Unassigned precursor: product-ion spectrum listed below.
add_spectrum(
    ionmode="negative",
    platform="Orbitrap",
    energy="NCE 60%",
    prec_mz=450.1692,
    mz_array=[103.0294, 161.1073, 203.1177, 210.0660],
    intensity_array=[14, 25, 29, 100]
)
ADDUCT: [M+Cl]-
FORMULA: C24H25N5O2
GROUPS: amide; benzene ring; pyridine
SMILES: CC(=O)N1CC(C)(C)c2ccc(NC(=O)c3cccnc3NCc3ccncc3)cc21
